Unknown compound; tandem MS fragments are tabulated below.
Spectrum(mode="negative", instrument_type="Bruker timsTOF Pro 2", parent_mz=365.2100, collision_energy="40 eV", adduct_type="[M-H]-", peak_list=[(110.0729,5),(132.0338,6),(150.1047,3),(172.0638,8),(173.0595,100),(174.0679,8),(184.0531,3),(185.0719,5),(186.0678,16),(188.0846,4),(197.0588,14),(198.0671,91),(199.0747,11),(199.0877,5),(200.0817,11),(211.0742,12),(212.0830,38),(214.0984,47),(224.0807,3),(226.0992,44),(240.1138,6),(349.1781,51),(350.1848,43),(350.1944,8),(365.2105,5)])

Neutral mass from [M-H]-: 365.2100 + 1.0073 = 366.2173 Da.
At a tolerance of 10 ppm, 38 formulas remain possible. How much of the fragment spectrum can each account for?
C17H35FN2OS2 -0.6 ppm, 93%
C22H29F3O +0.6 ppm, 93%
C20H26N6O +1.3 ppm, 100%
Discriminating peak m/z 199.0877: C20H26N6O explains as C12H11N2O-; C22H29F3O has no candidate.
Of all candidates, C20H26N6O explains the product ions best (+1.3 ppm, RDBE 11).
Product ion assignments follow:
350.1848 C19H22N6O-, loss of a methyl radical (CH3)
349.1781 C19H21N6O-, loss of CH4
226.0992 C13H12N3O-, loss of C7H13N3
214.0984 C12H12N3O-, loss of C8H13N3
212.0830 C12H10N3O-, loss of C8H15N3
200.0817 C11H10N3O-, loss of C9H15N3
198.0671 C11H8N3O-, loss of C9H17N3
186.0678 C10H8N3O-, loss of C10H17N3
174.0679 C9H8N3O-, loss of C11H17N3
Proposed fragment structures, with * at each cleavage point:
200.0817 *C(*)Nc1nc(C)nc2ccc(OC)cc12
198.0671 *C(*)Nc1nc(C)nc2ccc(OC)cc12
186.0678 *Nc1nc(C)nc2ccc(OC)cc12
Annotation: COc1ccc2nc(C)nc(NC3CCCN(c4cc(C)nn4C)C3)c2c1, C20H26N6O
